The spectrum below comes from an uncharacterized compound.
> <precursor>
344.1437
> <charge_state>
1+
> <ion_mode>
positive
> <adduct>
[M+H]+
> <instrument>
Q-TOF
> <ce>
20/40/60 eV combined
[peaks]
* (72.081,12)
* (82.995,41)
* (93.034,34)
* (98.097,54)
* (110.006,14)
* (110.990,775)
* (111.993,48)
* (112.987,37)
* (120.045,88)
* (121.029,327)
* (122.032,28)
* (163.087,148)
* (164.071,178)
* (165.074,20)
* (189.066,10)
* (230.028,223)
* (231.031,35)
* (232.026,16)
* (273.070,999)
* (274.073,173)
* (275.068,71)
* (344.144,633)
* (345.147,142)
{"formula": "C18H21N3O2S", "smiles": "O=C(NCCN1CCCC1)c1ccc(NC(=O)c2ccsc2)cc1"}
